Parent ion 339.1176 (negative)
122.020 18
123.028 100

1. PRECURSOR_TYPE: [M-H]-
2. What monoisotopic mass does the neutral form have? 340.1245
3. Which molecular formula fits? C19H20N2O2S
4. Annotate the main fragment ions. 123.028 C7H7S-, 122.020 C7H6S-
5. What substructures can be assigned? amide; lactam; benzene ring; thiophene
6. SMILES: O=C(Nc1cccc(CN2CCCC2=O)c1)c1sccc1C1CC1
7. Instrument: Bruker timsTOF Pro 2
8. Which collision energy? 40 eV
9. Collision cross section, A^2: 189.8
